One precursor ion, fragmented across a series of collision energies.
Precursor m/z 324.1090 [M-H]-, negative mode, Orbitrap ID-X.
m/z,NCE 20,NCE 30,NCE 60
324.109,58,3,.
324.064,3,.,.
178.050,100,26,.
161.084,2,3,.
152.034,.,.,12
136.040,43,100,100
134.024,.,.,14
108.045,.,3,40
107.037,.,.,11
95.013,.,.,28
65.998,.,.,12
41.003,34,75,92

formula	C16H15N5O3
name	N-(2H-1,3-BENZODIOXOL-5-YL)-3-({IMIDAZO[1,2-A]PYRAZIN-3-YL}AMINO)PROPANAMIDE
smiles	O=C(CCNc1cnc2cnccn12)Nc1ccc2c(c1)OCO2
